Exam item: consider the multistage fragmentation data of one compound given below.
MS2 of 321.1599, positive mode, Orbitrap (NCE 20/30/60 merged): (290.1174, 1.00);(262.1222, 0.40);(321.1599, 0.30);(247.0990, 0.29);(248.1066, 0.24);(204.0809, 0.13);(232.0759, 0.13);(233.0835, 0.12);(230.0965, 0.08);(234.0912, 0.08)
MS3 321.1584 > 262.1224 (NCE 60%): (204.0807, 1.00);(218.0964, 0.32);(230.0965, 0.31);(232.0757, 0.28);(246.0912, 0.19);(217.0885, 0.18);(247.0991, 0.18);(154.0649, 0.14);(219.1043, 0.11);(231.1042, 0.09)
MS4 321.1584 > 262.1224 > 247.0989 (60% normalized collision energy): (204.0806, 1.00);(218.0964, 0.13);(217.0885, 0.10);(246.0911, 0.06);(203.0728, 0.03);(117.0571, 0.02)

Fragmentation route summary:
C20H21N2O2+ -(C2H5NO)-> C18H16NO+ -(CH3)-> C17H13NO+
adduct: [M+H]+
formula: C20H20N2O2
smiles: COc1cccc(-c2[nH]c3ccccc3c2C2CCC(=O)N2C)c1
